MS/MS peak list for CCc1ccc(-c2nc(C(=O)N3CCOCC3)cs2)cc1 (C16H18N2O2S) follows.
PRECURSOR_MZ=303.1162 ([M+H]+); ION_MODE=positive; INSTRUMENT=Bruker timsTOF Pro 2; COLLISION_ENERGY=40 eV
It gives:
faint (up to 5%)	116.0500 131.0740 148.0347 154.0654 161.0423 190.0514
moderate (5 to 30%)	144.0816 160.0223 [C9H6NS+] 218.0458
intense (over 30%)	188.0536 [C11H10NS+] 216.0484 [C12H10NOS+]
Ion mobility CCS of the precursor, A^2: 173.4
